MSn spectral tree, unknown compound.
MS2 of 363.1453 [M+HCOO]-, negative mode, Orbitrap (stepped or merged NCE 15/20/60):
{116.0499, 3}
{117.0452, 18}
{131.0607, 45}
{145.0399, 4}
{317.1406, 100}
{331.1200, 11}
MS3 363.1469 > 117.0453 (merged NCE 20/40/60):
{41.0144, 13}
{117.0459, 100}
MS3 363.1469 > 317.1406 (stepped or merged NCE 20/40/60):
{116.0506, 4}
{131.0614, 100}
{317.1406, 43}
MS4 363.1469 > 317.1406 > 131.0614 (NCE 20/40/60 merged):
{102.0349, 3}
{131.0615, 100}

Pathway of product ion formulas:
C20H19N4O3- -(CH2O2)-> C19H17N4O- -(C11H10N2O)-> C8H7N2-
FORMULA	C19H18N4O
SMILES	O=C(NCCn1ccc2ccccc21)Nc1c[nH]c2ccccc12
